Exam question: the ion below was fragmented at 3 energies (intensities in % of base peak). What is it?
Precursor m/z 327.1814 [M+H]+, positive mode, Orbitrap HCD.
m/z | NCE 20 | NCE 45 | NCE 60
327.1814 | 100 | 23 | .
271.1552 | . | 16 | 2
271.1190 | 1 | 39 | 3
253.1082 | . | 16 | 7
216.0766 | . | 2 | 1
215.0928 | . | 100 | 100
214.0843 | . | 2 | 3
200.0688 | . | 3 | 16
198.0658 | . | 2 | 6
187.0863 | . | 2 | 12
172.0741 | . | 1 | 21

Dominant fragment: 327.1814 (C18H23N4O2+) at low energy, 215.0928 (C11H11N4O+) at high energy.
{"fragments": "271.1552 C15H19N4O+; 271.1190 C14H15N4O2+; 253.1082 C14H13N4O+; 215.0928 C11H11N4O+", "formula": "C18H22N4O2", "smiles": "CCC(=O)Nc1nn(CC(C)C)c2nc3ccc(OC)cc3cc12"}
